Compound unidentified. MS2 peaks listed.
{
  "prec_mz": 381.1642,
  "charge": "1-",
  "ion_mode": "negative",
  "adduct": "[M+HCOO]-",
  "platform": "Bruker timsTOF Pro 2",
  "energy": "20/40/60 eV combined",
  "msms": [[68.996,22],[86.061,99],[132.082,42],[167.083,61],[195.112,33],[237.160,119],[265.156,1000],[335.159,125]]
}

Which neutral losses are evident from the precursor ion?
CH2O2 (formic acid from the adduct) to 335.159
Molecular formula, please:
C15H23F3N2O3
Structure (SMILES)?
CC(C)C(=O)N1CCCC1C(=O)N1CCCC1C(O)C(F)(F)F
